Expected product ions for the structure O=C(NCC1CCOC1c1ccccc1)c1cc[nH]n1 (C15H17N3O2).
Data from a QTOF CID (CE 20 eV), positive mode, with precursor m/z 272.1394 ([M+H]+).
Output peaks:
Strong [30-100%] | 124.051 [C5H6N3O+] 95.024 [C4H3N2O+]
Medium [5-30%] | 143.086 [C11H11+] 112.051 [C4H6N3O+]
Weak [0-5%] | 161.097 [C11H13O+] 128.063 [C10H8+] 117.071 [C9H9+]
